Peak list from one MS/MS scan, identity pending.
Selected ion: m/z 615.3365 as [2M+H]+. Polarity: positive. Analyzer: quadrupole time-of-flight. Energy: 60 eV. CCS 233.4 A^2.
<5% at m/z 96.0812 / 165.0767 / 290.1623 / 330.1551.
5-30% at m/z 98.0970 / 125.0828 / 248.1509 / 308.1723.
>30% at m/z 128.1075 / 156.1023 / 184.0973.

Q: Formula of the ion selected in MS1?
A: C28H43N10O6+
Q: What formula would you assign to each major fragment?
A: 308.1723 C14H22N5O3+; 184.0973 C9H14NO3+; 156.1023 C8H14NO2+; 128.1075 C7H14NO+; 98.0970 C6H12N+
Q: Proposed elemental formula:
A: C14H21N5O3
Q: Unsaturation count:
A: 7
Q: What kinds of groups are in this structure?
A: amide; lactam; methoxy
Q: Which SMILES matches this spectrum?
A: COC1CCCCN(CC(=O)N2CCn3cnnc3C2)C1=O
Q: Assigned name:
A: 3-methoxy-1-(2-oxo-2-{5H,6H,7H,8H-[1,2,4]triazolo[4,3-a]pyrazin-7-yl}ethyl)azepan-2-one
